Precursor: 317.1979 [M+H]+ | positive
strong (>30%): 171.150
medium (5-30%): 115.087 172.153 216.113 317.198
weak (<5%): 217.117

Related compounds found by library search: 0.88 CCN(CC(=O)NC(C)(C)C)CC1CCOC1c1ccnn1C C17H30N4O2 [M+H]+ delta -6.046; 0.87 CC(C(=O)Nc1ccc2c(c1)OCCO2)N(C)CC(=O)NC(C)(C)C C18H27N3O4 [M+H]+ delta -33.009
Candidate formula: C17H24N4O2
Fragment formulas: 216.113 C12H14N3O+; 171.150 C9H19N2O+; 115.087 C5H11N2O+
Precursor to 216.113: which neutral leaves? C5H11NO
What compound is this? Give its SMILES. c1cccc(C#N)c1NC(=O)C(C)N(C)CC(=O)NC(C)(C)C
MS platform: Bruker timsTOF Pro 2
Collision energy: 20 eV
Collision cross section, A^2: 179.5
